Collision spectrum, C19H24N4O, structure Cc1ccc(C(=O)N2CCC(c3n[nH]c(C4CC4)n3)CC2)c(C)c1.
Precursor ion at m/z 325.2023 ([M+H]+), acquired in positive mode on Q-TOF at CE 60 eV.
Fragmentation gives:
77.0391 21
79.0544 24
103.0549 23
105.0701 100
133.0653 33
CCS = 181.0
